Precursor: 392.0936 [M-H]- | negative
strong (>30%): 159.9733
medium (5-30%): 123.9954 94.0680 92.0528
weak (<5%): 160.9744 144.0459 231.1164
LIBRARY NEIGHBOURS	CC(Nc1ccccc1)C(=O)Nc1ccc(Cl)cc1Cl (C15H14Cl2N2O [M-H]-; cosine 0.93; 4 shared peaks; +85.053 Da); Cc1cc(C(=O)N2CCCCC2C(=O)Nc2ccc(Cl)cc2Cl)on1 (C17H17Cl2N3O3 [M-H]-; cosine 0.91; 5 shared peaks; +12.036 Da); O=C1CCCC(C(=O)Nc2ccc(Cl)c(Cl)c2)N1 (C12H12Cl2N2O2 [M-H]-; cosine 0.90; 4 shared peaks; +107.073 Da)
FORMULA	C19H21Cl2N3O2
RDBE	10
SMILES	c1(Cl)cc(Cl)ccc1NC(=O)C1CCCCN1C(=O)c1ccn(C)c1C
INSTRUMENT	Bruker timsTOF Pro 2
COLLISION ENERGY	60 eV
CCS	194.2
